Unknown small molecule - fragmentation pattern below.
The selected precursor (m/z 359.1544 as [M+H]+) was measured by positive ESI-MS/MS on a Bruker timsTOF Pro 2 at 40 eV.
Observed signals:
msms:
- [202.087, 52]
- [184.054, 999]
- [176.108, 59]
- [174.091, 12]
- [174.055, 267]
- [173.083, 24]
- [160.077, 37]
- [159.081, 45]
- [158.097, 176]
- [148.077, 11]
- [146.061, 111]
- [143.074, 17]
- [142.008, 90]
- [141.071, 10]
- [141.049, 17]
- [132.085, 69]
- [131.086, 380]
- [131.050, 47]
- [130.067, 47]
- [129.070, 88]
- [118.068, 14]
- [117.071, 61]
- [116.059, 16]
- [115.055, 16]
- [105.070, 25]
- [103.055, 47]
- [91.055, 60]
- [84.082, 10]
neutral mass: 358.1463
precursor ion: C18H23N4O2S+
fragments: 184.054 C7H10N3OS+, 174.055 C10H8NO2+, 158.097 C11H12N+, 146.061 C9H8NO+, 131.086 C10H11+
diagnostic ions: 91.055 = benzyl/tropylium
formula: C18H22N4O2S
rdbe: 10
groups: urea; benzene ring; pyrrolidine
smiles: CC(C)Cc1nnc(NC(=O)N2CCC3(C2)OCc2ccccc23)s1
